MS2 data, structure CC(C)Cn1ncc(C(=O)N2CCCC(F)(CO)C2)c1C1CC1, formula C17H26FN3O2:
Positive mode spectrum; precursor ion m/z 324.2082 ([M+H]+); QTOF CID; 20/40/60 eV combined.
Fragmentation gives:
80.050   21
96.081   7
107.061   23
108.045   2
109.041   2
114.092   4
130.067   4
135.056   50
160.077   5
163.124   5
191.118   60
268.146   3
304.203   12
324.209   100
